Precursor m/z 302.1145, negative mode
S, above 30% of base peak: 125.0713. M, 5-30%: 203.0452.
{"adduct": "[M-H]-", "candidate_formulas": "C15H17N3O4 (-0.4 ppm), C15H23ClFNS (-2.0 ppm), C9H18N7O3P (+3.0 ppm), C10H17F4N3O3 (+3.9 ppm), C8H14F5N7 (-4.3 ppm); 16 CHNOPSFCl formulas within 5 ppm", "formula": "C15H17N3O4", "smiles": "CC(C)(C)C(=O)Nc1nnc(-c2ccc3c(c2)OCCO3)o1", "instrument": "Orbitrap ID-X", "collision_energy": "NCE 60%"}
